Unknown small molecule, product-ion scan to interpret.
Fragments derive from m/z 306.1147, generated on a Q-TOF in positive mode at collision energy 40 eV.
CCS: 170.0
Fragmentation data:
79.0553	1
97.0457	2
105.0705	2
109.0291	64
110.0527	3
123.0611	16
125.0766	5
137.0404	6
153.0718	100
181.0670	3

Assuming [M+H]+, subtracting the adduct gives 306.1147 - 1.0073 = 305.1074 Da for the neutral.
Elemental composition C16H16FNO4 (+3.6 ppm, RDBE 9), picked from 39 formulas within 10 ppm.
Sub-formulas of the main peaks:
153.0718 C9H10FO+, loss of C7H7NO3
137.0404 C8H6FO+, loss of C8H11NO3
125.0766 C8H10F+, loss of C8H7NO4
123.0611 C8H8F+, loss of C8H9NO4
Annotated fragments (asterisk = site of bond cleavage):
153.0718 *C(=O)C(*)c1ccc(F)c(C)c1
125.0766 *C(*)c1ccc(F)c(C)c1
123.0611 *C(*)c1ccc(F)c(C)c1
Spectrum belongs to methyl 2-(4-fluoro-3-methylphenyl)-2-[(5-methylfuran-2-yl)formamido]acetate (C16H16FNO4); structure given as COC(=O)C(NC(=O)c1ccc(C)o1)c1ccc(F)c(C)c1.
